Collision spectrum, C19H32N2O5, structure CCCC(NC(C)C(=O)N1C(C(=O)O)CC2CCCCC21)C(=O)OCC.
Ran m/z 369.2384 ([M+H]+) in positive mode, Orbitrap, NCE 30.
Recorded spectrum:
strong (>30%): 172.133
medium (5-30%): 295.201 170.117 98.096 72.081
